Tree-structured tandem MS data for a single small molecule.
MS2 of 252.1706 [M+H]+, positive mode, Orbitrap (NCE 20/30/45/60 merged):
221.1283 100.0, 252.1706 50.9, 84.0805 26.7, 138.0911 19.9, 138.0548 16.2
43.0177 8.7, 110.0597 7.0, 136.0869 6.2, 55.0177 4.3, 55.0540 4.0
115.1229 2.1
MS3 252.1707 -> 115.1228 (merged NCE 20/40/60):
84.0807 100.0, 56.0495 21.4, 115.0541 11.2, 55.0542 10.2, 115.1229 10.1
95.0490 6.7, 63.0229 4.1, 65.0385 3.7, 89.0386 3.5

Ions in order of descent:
C13H22N3O2+ -(C7H7NO2)-> C6H15N2+
{"formula": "C13H21N3O2", "smiles": "CNCC1CCCN1C(=O)CCc1cc(C)on1"}
